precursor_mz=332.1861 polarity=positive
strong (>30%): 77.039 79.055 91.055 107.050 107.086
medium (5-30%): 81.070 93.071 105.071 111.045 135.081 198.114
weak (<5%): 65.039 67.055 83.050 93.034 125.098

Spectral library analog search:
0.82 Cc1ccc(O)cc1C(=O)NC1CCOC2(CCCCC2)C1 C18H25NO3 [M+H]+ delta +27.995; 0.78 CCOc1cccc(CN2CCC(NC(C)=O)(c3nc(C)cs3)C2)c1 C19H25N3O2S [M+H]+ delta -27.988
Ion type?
[M+H]+
Which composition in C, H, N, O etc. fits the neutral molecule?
C19H25NO4
Structure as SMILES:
CC(Cc1cccc(O)c1)NC(=O)C12CCC(C(=O)O)(CC1)CC2
Instrument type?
Bruker timsTOF Pro 2
CE:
60 eV
CCS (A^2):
179.8
